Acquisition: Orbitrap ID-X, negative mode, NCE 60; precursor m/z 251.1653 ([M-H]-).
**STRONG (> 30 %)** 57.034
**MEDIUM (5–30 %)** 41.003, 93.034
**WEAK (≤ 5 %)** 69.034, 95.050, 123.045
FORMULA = C15H24O3
SMILES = C=C(C=CC(CCC(=O)O)C(C)C)CCC(C)=O
NAME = (4S)-7-methylidene-10-oxo-4-(propan-2-yl)undec-5-enoic acid
